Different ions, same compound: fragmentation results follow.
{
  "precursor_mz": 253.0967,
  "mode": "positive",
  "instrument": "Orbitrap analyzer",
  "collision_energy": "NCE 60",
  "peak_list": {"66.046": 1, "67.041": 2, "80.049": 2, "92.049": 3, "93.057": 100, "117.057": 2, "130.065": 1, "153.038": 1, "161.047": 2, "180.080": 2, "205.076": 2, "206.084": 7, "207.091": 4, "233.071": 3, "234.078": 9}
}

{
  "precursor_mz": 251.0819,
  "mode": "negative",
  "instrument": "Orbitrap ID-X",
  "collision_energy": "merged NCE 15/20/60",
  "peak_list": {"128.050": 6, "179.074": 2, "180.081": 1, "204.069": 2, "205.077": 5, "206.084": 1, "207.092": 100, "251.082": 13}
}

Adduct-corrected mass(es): 252.0894 from 253.0967 as [M+H]+, 252.0892 from 251.0819 as [M-H]-.
Question: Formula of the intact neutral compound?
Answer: C15H12N2O2
Question: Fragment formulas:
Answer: from the [M+H]+ precursor, 234.078 C15H10N2O+, 207.091 C14H11N2+, 206.084 C14H10N2+, 93.057 C6H7N+, 92.049 C6H6N+
Question: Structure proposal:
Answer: c1cnccc1Cn1c(C(=O)O)cc2ccccc21
